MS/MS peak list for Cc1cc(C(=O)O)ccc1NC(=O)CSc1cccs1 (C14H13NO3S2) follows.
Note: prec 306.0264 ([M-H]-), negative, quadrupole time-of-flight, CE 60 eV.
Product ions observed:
strong (>30%): 82.996 [C4H3S-] 114.968 [C4H3S2-]
medium (5-30%): 80.980 [C4HS-] 113.960 [C4H2S2-] 146.061 [C9H8NO-]
weak (<5%): 106.065 [C7H8N-] 131.039 [C8H5NO-] 132.046 [C8H6NO-]
CCS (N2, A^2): 171.3
